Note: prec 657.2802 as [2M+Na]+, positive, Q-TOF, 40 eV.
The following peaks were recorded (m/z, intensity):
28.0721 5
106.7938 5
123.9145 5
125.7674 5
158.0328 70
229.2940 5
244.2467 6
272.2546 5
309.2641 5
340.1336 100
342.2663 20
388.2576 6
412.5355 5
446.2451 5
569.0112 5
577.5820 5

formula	C13H18F3N5O
smiles	Cc1nnccc1NC(=O)N1CCN(CC(F)(F)F)C(C)C1
name	3-methyl-N-(3-methylpyridazin-4-yl)-4-(2,2,2-trifluoroethyl)piperazine-1-carboxamide
